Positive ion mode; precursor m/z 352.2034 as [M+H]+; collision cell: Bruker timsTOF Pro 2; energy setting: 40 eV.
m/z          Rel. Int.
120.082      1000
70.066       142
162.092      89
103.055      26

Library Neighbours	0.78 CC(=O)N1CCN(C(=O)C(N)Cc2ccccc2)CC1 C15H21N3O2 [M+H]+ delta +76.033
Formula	C21H25N3O2
Fragments	162.092 C10H12NO+; 120.082 C8H10N+; 70.066 C4H8N+
Diagnostic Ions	120.082 = phenylalanine immonium, 70.066 = pyrrolinium (proline/pyrrolidine immonium)
Smiles	O=C(CC1CCCN1)NC(Cc1ccccc1)C(=O)Nc1ccccc1
